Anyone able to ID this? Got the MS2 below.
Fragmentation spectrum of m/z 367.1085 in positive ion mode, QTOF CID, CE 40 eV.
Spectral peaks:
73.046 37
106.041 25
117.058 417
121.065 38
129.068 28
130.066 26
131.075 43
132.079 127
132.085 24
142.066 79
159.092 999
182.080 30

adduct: [M+Na]+
neutral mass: 344.1195
precursor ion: C18H20N2NaO3S+
fragments: 159.092 C10H11N2+, 121.065 C8H9O+, 117.058 C8H7N+
formula: C18H20N2O3S
rdbe: 10
smiles: CCN(c1ccc2[nH]ccc2c1)S(=O)(=O)Cc1cccc(OC)c1
